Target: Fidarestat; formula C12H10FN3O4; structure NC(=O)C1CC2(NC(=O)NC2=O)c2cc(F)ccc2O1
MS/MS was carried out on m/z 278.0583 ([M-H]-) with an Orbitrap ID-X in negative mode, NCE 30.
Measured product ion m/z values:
over 30%: 41.998 [CNO-] / 192.046 [C10H7FNO2-] / 278.057 [C12H9FN3O4-]. 5 to 30%: 235.051 [C11H8FN2O3-]. up to 5%: 149.040 / 165.035 / 190.030 [C10H5FNO2-] / 207.020.
